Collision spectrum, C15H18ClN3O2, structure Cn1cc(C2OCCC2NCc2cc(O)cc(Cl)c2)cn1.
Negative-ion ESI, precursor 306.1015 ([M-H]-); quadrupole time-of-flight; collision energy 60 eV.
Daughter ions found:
**BIG PEAKS (> 30 %)** 140.0035, 118.0291
**MID-SIZE PEAKS (5–30 %)** 209.0712, 183.0546, 182.0497, 146.0492, 143.0395, 120.0459, 119.0495, 102.0335, 91.0184
Ion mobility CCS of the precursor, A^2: 168.7
